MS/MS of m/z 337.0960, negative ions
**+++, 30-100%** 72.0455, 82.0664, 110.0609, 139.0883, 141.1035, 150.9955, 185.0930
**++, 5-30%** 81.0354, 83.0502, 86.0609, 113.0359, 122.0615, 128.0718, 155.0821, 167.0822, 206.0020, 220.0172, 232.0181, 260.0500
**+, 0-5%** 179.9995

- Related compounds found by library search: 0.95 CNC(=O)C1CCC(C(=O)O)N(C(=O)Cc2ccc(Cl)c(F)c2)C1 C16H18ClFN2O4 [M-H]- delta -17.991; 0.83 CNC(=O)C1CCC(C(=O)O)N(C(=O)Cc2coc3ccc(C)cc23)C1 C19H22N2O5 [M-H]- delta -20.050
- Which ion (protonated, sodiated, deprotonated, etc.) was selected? [M-H]-
- How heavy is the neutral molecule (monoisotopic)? 338.1033
- Possible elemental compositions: C16H19ClN2O4 (-0.2 ppm), C15H19FN4S2 (-0.7 ppm), C10H20F2O10 (+2.4 ppm), C13H19FO9 (+5.8 ppm), C15H19F4O2P (-7.7 ppm); 84 CHNOPSFCl formulas within 10 ppm
- Formula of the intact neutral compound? C16H19ClN2O4
- Identify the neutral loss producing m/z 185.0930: C8H5ClO
- Write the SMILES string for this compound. C1CC(C(=O)O)N(C(=O)Cc2cccc(Cl)c2)CC1C(=O)NC
- Which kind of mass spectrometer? Bruker timsTOF Pro 2
- CE: 60 eV
- Collision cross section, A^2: 178.4
